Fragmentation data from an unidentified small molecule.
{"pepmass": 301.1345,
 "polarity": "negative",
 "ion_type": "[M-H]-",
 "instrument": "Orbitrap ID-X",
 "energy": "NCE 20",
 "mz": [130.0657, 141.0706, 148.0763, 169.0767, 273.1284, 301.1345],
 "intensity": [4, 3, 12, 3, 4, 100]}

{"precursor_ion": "C20H17N2O-", "formula": "C20H18N2O", "groups": "amide, benzene ring", "smiles": "O=C(CCc1ccccc1)NN=Cc1cccc2ccccc12"}
